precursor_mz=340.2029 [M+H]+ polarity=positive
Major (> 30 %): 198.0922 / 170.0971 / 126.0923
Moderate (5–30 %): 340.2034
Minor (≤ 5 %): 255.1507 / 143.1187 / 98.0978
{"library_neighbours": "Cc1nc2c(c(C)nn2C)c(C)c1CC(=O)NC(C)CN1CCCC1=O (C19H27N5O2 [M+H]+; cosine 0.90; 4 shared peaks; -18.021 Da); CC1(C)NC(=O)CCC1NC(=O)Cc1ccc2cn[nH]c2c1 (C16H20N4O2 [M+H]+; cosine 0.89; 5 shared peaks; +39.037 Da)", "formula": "C20H25N3O2", "rdbe": "10", "smiles": "Cc1nc2ccccc2c(C)c1CC(=O)NC(C)CN1CCCC1=O", "instrument": "Bruker timsTOF Pro 2", "collision_energy": "40 eV", "ccs": "181.6"}
